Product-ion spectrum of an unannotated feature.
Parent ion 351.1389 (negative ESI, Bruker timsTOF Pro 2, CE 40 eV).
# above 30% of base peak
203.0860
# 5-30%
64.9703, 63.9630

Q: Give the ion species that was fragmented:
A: [M-H]-
Q: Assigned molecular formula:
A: C17H24N2O4S
Q: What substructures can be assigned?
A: carboxylic acid, tertiary amine, sulfonamide, benzene ring, pyrrolidine
Q: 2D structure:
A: Cc1cc(C(=O)O)cc(S(=O)(=O)N2CCC(N3CCCC3)C2)c1C
Q: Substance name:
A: 3-{[1,3'-bipyrrolidine]-1'-sulfonyl}-4,5-dimethylbenzoic acid
